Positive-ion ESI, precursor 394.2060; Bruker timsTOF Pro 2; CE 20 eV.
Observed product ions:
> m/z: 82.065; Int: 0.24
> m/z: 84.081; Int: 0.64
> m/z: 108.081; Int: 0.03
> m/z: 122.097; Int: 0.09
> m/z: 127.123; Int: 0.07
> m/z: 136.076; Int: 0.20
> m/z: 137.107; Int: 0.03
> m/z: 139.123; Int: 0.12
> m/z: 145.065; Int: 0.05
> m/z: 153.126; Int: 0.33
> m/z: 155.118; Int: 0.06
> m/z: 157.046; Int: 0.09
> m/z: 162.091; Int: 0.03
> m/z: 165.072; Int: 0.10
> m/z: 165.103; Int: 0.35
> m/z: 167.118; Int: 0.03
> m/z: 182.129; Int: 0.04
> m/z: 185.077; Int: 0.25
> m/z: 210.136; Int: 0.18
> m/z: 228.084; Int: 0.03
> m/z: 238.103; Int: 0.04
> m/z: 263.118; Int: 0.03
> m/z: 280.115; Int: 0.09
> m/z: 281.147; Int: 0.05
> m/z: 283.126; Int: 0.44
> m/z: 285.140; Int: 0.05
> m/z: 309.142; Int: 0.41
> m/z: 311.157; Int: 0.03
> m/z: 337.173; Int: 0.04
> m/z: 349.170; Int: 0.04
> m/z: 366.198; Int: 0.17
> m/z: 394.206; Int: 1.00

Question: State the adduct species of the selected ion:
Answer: [M+H]+
Question: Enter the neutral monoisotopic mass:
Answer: 393.1976
Question: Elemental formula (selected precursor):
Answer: C19H26F2N5O2+
Question: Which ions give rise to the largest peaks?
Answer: 185.077 C10H11F2O+; 157.046 C8H7F2O+; 122.097 C8H12N+; 84.081 C5H10N+; 82.065 C5H8N+
Question: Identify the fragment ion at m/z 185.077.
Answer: C10H11F2O+
Question: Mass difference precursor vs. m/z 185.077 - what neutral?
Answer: C9H15N5O
Question: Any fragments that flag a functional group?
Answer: 84.081 = tetrahydropyridinium (piperidine type)
Question: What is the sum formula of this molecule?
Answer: C19H25F2N5O2
Question: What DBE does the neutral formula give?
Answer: 9
Question: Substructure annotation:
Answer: amide; secondary amine; benzene ring; piperidine
Question: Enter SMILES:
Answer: CCC(NC(=O)c1nnn(C2CCNCC2)c1C)c1ccccc1OC(F)F
